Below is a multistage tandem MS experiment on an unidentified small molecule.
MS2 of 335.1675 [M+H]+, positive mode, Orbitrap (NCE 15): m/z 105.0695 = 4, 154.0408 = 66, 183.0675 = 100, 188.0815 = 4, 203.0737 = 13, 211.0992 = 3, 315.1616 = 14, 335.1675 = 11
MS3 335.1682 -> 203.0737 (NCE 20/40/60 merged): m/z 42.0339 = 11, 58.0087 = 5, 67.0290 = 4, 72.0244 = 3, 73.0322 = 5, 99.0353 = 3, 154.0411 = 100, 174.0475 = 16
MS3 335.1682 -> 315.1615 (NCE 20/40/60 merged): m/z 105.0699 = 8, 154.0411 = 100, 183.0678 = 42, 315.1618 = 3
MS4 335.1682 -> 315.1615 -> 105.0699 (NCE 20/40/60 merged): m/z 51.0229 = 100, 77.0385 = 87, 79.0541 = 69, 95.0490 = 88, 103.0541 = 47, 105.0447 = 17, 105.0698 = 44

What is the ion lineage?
C17H21F2N4O+ -(C10H12)-> C7H9F2N4O+
C17H21F2N4O+ -(FH)-> C17H20FN4O+
FORMULA	C17H20F2N4O
SMILES	Cn1ncc(NC(=O)N2CC(C)(C)C2c2ccccc2)c1C(F)F
